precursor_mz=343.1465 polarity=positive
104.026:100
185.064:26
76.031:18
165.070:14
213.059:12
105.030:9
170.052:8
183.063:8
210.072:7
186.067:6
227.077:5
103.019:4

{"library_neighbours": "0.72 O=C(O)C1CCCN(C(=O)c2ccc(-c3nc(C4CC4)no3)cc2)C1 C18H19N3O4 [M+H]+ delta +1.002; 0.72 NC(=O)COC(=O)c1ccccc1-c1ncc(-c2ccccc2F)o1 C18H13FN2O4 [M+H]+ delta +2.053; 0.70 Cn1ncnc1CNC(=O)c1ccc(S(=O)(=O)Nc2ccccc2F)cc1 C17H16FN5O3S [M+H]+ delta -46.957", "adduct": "[M+H]+", "formula": "C19H19FN2O3", "groups": "amide; benzene ring; morpholine; aryl fluoride", "smiles": "Cc1c(F)cccc1NC(=O)c1ccc(C(=O)N2CCOCC2)cc1", "name": "N-(3-fluoro-2-methylphenyl)-4-(morpholine-4-carbonyl)benzamide", "instrument": "Bruker timsTOF Pro 2", "collision_energy": "60 eV", "ccs": "189.7"}
